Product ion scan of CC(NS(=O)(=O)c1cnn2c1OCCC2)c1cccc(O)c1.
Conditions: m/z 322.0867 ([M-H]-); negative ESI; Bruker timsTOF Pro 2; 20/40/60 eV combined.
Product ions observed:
77.9665 (20, NO2S-), 82.0184 (8, C3H2N2O-), 93.0452 (3, C5H5N2-), 119.0507 (41, C8H7O-), 123.0566 (22, C6H7N2O-), 134.0613 (8, C8H8NO-), 198.0225 (9, C8H8NO3S-), 202.0291 (17, C6H8N3O3S-), 322.0882 (100, C14H16N3O4S-)
CCS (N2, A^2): 164.6
